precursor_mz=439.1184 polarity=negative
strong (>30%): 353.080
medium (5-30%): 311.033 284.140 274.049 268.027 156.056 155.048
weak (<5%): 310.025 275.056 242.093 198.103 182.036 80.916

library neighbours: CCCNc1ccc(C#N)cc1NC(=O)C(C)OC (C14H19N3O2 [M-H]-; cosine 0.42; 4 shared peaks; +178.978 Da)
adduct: [M-H]-
formula: C22H21ClN4O4
fragments: 353.080 C18H14ClN4O2-, 311.033 C15H8ClN4O2-, 156.056 C9H6N3-
smiles: CC(C)Oc1ncc(-c2nc(-c3cccc4c3ccn4CCCC(=O)O)no2)cc1Cl
instrument: Orbitrap ID-X
collision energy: NCE 30
